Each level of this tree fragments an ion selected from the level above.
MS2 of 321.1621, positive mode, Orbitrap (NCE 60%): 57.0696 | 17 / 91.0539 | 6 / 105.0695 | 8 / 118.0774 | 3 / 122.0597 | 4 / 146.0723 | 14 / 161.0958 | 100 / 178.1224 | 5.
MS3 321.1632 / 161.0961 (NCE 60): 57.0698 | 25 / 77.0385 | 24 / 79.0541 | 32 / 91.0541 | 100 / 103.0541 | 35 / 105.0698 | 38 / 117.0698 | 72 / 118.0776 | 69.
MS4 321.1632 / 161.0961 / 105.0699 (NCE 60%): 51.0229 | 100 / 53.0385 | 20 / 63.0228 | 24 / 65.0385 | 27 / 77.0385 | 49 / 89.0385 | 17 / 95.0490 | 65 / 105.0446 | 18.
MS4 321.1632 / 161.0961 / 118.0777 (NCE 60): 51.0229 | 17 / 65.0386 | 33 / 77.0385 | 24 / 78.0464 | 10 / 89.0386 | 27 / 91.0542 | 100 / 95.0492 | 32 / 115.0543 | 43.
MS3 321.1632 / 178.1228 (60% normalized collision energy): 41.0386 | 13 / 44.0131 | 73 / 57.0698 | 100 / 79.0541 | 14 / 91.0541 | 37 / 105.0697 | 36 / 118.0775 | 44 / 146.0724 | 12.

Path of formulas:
C17H25N2O2S+, minus C6H12N2OS gives C11H13O+, minus C3H4O gives C8H9+
C17H25N2O2S+, minus C6H12N2OS gives C11H13O+, minus C2H3O gives C9H10+
C17H25N2O2S+, minus C6H9NOS gives C11H16NO+
State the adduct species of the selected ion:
[M+H]+
Which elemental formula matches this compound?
C17H24N2O2S
Resolved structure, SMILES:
CC(C)(C)c1ccc(C(=O)NC(=S)NCC2CCCO2)cc1
Proper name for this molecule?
4-tert-butyl-N-{[(tetrahydro-2-furanylmethyl)amino]carbonothioyl}benzamide
